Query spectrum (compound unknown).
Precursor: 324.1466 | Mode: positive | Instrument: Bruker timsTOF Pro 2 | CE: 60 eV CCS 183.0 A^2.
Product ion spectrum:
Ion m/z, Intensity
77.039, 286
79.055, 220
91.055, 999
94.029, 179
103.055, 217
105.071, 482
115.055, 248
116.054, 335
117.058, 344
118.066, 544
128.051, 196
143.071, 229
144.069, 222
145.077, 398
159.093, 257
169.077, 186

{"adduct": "[M+H]+", "precursor_ion": "C17H18N5O2+", "formula": "C17H17N5O2", "smiles": "n1cccc(O)c1NC(=O)c1nn(-c2ccc(C)cc2C)nc1C"}
